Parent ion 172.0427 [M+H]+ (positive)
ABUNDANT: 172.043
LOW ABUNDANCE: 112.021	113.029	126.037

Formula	C7H9NO2S
Fragments	113.029 C5H7NS+, 112.021 C5H6NS+
Smiles	Cc1ncsc1CCC(=O)O
Instrument	Orbitrap ID-X
Collision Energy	NCE 20
